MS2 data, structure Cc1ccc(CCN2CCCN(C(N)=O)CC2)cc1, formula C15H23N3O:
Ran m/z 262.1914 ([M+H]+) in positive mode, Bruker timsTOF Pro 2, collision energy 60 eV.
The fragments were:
MZ           Int.         label
77.039       20           C6H5+
78.047       5            C6H6+
79.055       4            C6H7+
91.055       100          C7H7+
93.070       8            C7H9+
103.055      29           C8H7+
104.062      24           C8H8+
115.055      18           C9H7+
117.070      50           C9H9+
119.086      66           C9H11+
